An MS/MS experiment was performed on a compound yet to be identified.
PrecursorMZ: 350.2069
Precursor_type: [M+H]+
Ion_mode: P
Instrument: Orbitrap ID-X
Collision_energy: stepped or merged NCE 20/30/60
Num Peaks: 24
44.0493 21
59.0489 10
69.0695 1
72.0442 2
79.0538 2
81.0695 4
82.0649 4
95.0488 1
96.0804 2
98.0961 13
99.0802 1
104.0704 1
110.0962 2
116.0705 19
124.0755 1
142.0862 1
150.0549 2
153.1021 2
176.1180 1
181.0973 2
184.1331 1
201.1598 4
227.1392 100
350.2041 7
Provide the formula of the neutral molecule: C18H27N3O4. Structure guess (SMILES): CCOCC(=O)NCC1CCN(C(=O)Nc2ccccc2OC)CC1.
